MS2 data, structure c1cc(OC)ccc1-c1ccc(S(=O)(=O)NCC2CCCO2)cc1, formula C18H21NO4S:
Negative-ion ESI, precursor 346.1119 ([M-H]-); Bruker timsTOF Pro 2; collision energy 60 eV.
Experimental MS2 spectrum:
196.0761 (31), 185.0516 (3), 184.0533 (58), 168.0591 (100)
